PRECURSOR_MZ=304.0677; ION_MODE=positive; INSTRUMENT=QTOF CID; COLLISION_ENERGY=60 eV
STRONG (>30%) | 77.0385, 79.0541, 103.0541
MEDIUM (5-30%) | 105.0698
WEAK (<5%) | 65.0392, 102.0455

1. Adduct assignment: [M+H]+
2. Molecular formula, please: C12H17NO4S2
3. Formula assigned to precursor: C12H18NO4S2+
4. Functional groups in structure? sulfone, sulfonamide, benzene ring
5. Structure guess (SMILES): CCc1ccc(S(=O)(=O)NC2CCS(=O)(=O)C2)cc1
